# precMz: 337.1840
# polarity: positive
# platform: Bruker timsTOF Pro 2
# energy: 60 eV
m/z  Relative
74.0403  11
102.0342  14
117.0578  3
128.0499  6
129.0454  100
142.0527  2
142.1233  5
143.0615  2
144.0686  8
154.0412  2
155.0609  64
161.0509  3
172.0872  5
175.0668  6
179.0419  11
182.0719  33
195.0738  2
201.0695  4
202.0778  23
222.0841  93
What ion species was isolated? [M+H]+
State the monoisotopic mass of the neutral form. 336.1762
State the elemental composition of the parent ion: C17H23F2N4O+
Fragment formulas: 222.0841 C11H10F2N3+, 202.0778 C11H9FN3+, 179.0419 C9H5F2N2+, 175.0668 C10H8FN2+, 155.0609 C10H7N2+
What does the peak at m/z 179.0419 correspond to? C9H5F2N2+
m/z 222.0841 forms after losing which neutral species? C6H13NO
Neutral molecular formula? C17H22F2N4O
Ring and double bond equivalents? 8
Notes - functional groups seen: tertiary amine; benzene ring; morpholine; pyrimidine
Output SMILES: CC1(C)CN(CCNc2nc(C(F)F)nc3ccccc23)CCO1
